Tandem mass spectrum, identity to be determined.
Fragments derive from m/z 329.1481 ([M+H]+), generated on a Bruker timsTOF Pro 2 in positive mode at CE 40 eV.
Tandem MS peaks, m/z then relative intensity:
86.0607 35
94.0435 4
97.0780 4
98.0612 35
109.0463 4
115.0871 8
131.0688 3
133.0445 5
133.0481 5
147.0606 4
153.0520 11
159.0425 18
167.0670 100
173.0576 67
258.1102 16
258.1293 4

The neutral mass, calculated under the [M+H]+ assumption, is 329.1481 - 1.0073 = 328.1408 Da.
Elemental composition C16H19F3N2O2 (+2.9 ppm, RDBE 7), picked from 50 formulas within 10 ppm.
The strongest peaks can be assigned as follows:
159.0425 C8H6F3+, loss of C8H14N2O2
115.0871 C5H11N2O+, loss of C11H9F3O
98.0612 C5H8NO+, loss of C11H12F3NO
97.0780 C5H9N2+, loss of C11H11F3O2
86.0607 C4H8NO+, loss of C12H12F3NO
Fragment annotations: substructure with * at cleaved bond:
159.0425 *C(*)c1ccc(C(F)(F)F)cc1
115.0871 *N1CCNC(=O)CC1
98.0612 *CCNC(=O)CC*
The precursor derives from 1-{3-[4-(trifluoromethyl)phenyl]butanoyl}-1,4-diazepan-5-one (C16H19F3N2O2), SMILES CC(CC(=O)N1CCNC(=O)CC1)c1ccc(C(F)(F)F)cc1.
